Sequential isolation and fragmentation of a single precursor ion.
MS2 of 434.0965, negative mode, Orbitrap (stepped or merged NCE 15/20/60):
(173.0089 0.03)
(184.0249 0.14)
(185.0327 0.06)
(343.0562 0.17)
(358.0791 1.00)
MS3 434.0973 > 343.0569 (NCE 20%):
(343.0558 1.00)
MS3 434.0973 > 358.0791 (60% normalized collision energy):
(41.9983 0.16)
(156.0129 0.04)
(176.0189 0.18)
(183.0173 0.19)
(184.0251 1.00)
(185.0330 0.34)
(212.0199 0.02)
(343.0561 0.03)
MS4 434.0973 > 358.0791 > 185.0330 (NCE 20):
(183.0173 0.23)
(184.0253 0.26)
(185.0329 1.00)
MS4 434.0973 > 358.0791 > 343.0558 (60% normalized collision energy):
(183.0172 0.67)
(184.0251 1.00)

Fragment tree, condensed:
C20H15F3N3O5- -(C2H4O3)-> C18H11F3N3O2- -(C10H7NO2)-> C8H4F3N2-
C20H15F3N3O5- -(C2H4O3)-> C18H11F3N3O2- -(CH3)-> C17H8F3N3O2-
ADDUCT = [M+HCOO]-
FORMULA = C19H14F3N3O3
SMILES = CN1C(=O)N(c2ccc(C#N)c(C(F)(F)F)c2)C(=O)C1(CO)c1ccccc1
